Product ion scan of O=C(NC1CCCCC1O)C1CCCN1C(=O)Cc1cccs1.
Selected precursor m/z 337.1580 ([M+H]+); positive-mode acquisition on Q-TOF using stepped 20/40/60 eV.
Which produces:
70.0652 81 C4H8N+
91.0543 10
97.0114 27 C5H5S+
98.0962 22 C6H12N+
106.0664 17 C7H8N+
194.0651 100 C10H12NOS+
222.0568 27 C11H12NO2S+
257.0888 14
CCS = 176.2
